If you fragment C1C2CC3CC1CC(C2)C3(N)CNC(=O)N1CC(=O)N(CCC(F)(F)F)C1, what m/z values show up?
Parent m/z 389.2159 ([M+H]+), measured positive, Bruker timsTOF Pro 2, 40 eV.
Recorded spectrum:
peak_list = [(85.0403, 0.06, "C3H5N2O+"), (119.0859, 0.04, "C9H11+"), (126.0530, 1.00, "C4H7F3N+"), (135.1174, 0.09), (147.1171, 0.04, "C11H15+"), (181.0590, 0.03, "C6H8F3N2O+"), (183.0745, 0.90, "C6H10F3N2O+"), (190.1231, 0.04, "C12H16NO+"), (209.0540, 0.05, "C7H8F3N2O2+"), (219.1499, 0.54), (231.1500, 0.11), (247.1448, 0.24, "C14H19N2O2+"), (372.1899, 0.78, "C18H25F3N3O2+")]
